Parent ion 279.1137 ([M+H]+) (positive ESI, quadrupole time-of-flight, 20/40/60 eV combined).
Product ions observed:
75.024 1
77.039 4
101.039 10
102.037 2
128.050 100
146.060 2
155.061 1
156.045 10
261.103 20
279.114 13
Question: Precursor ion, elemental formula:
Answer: C17H15N2O2+
Question: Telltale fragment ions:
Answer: 77.039 = phenyl
Question: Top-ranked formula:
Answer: C17H14N2O2
Question: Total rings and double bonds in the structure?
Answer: 12
Question: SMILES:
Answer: Cc1ccc(NC(=O)c2nccc3ccccc23)cc1O
